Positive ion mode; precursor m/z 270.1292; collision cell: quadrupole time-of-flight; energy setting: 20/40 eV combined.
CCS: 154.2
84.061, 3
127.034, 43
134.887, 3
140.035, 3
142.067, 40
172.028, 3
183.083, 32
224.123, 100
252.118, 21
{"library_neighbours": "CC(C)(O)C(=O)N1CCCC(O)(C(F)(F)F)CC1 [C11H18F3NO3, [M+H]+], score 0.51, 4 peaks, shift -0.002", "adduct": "[M+H]+", "formula": "C14H17F2NO2", "precursor_ion": "C14H18F2NO2+", "groups": "amide; alcohol; benzene ring; pyrrolidine; aryl fluoride", "smiles": "C1(c2c(F)cccc2F)CCN(C(=O)C(C)(C)O)C1"}
